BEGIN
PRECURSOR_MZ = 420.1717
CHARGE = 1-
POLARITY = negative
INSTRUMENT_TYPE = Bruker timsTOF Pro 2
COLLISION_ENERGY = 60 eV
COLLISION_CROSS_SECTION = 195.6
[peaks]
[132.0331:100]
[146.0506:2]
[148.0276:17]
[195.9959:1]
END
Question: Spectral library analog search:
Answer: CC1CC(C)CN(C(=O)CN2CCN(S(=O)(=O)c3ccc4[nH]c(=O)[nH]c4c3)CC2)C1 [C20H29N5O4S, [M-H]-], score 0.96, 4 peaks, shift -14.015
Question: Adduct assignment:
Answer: [M-H]-
Question: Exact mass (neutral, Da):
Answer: 421.1784
Question: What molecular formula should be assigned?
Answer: C19H27N5O4S
Question: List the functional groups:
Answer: amide, tertiary amine, sulfonamide, benzene ring, piperazine, imidazole
Question: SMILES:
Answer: C1CCCN(C(=O)CN2CCN(S(=O)(=O)c3ccc4[nH]c(=O)[nH]c4c3)CC2)CC1
Question: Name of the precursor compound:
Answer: 5-({4-[2-(azepan-1-yl)-2-oxoethyl]piperazin-1-yl}sulfonyl)-2,3-dihydro-1H-1,3-benzodiazol-2-one
